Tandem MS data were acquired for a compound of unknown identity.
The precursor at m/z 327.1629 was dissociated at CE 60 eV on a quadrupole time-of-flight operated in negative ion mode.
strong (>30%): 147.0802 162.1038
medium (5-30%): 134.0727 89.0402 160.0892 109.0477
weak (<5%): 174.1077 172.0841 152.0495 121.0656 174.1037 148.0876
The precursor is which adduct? [M-H]-. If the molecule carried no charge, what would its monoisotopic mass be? 328.1699. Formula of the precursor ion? C18H20FN4O-. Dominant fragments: 162.1038 C9H12N3-, 134.0727 C7H8N3-, 89.0402 C7H5-. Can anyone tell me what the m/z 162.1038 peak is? C9H12N3-. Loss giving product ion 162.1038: C9H8FNO. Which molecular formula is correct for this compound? C18H21FN4O. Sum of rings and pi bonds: 10. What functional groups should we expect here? amide; benzene ring; piperidine; aryl fluoride. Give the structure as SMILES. Cc1ccc(C(=O)N2CCC(c3n[nH]c(C4CC4)n3)CC2)cc1F. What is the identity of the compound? 4-(5-cyclopropyl-1H-1,2,4-triazol-3-yl)-1-(3-fluoro-4-methylbenzoyl)piperidine.
